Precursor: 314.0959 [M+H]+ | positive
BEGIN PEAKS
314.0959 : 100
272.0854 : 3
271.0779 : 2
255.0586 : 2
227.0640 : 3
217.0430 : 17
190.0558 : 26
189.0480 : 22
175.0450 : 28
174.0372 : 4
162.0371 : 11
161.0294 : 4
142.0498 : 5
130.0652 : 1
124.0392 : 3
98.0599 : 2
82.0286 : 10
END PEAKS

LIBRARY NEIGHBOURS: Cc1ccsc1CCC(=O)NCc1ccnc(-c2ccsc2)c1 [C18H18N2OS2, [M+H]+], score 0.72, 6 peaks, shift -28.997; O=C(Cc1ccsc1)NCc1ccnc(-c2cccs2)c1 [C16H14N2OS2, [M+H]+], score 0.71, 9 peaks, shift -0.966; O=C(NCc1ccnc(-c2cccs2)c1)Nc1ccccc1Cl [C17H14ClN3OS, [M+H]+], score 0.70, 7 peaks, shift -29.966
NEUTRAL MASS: 313.0885
FORMULA: C16H15N3O2S
FRAGMENTS: 217.0430 C11H9N2OS+; 190.0558 C10H10N2S+; 189.0480 C10H9N2S+; 175.0450 C10H9NS+; 162.0371 C9H8NS+
GROUPS: amide; pyridine; thiophene
SMILES: Cc1noc(C)c1C(=O)NCc1ccnc(-c2cccs2)c1
INSTRUMENT: Orbitrap ID-X
COLLISION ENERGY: stepped or merged NCE 20/45/60
